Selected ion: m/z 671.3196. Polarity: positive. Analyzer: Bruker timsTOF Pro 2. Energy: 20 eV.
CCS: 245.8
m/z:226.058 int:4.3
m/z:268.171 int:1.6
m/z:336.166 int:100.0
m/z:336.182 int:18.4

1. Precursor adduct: [2M+H]+
2. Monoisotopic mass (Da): 335.1555
3. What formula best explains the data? C18H25NO3S
4. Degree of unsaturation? 7
5. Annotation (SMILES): CC1CCCC(C)C1NC(=O)C1CCS(=O)(=O)c2ccccc21
